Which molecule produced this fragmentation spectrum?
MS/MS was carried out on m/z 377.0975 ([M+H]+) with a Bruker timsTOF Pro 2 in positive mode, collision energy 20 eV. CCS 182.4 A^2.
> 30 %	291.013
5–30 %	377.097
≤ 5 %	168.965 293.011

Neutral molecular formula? C17H21BrN4O
What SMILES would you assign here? C1CNCCN1C(=O)c1c(C)nn(Cc2cccc(Br)c2)c1C
Library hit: 1-{1-[(3-bromophenyl)methyl]-3,5-dimethyl-1H-pyrazole-4-carbonyl}piperazine
